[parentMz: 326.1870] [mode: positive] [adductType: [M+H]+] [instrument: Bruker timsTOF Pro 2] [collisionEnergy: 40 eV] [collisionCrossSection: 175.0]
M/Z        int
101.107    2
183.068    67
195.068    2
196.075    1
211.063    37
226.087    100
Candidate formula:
C19H23N3O2
Output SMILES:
COc1ccc(Nc2ccccc2C(=O)N(C)C2CCNC2)cc1
